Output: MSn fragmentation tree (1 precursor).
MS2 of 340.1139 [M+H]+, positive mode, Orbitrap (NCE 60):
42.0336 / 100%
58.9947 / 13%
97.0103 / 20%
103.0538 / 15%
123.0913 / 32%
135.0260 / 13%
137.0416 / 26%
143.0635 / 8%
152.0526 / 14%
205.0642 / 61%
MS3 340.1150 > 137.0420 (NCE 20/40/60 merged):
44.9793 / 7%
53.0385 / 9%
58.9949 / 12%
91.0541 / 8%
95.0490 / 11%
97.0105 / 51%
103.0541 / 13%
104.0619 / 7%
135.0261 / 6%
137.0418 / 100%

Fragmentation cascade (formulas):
C15H22N3O2S2+ -(C7H13N3O2S)-> C8H9S+
Composition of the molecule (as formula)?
C15H21N3O2S2
Connectivity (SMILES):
CC(C)c1nc(S(=O)(=O)N2CCC(c3ccsc3)C2)cn1C
